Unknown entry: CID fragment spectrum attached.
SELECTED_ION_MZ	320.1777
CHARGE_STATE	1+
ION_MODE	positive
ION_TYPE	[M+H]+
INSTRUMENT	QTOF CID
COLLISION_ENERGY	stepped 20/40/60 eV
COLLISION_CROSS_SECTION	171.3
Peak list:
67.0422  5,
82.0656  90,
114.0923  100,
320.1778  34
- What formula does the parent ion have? C17H23FN3O2+
- To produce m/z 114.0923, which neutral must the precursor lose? C11H11FN2O
- Which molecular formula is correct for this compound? C17H22FN3O2
- Suggested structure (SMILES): COC1CC(C(=O)NCCc2c[nH]c3ccc(F)cc23)N(C)C1
